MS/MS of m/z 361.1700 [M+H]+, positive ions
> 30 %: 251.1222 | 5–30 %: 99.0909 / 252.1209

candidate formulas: C16H18F2N8 (+1.3 ppm), C13H19F3N8O (-1.9 ppm), C18H24N4O2S (+2.0 ppm), C21H26FO2P (-7.6 ppm), C15H26Cl2N6 (+8.7 ppm); 73 CHNOPSFCl formulas within 10 ppm
formula: C18H24N4O2S
rdbe: 9
groups: amide, tertiary amine, piperazine, thiophene
smiles: Cc1ccc(CCC(=O)N2CCN(C)C(c3nc(C4CC4)no3)C2)s1
instrument: Bruker timsTOF Pro 2
collision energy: 20 eV
ccs: 189.2
